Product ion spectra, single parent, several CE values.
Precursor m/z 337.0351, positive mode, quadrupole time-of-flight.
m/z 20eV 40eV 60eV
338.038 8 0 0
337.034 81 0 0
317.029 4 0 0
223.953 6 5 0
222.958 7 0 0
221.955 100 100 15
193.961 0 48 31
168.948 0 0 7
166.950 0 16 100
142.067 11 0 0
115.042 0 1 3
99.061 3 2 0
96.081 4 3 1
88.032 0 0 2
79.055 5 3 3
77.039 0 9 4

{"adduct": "[M+H]+", "fragments": "221.955 C9H5BrNO+; 193.961 C8H5BrN+; 142.067 C7H9FNO+", "formula": "C15H14BrFN2O", "smiles": "c1(C(=O)N2CC(F)(C3CC3)C2)cc2ccc(Br)cc2[nH]1"}
